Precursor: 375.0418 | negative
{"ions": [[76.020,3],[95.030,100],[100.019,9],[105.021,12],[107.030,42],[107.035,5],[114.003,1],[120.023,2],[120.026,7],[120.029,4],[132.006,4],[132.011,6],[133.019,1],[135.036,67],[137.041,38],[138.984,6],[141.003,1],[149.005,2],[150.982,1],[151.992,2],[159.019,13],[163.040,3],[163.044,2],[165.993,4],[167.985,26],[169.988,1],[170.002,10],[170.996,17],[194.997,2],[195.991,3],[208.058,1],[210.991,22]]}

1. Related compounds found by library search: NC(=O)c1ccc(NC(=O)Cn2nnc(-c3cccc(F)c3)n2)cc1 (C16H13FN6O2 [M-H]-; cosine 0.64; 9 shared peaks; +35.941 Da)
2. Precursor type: [M-H]-
3. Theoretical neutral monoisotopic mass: 376.0487
4. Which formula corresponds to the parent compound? C15H10ClFN6O3
5. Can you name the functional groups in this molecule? amide; nitro; benzene ring; aryl fluoride; aryl chloride
6. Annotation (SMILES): O=C(Cn1nnc(-c2ccc(F)cc2)n1)Nc1ccc([N+](=O)[O-])cc1Cl
7. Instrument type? Bruker timsTOF Pro 2
8. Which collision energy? 60 eV
9. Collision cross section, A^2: 185.8
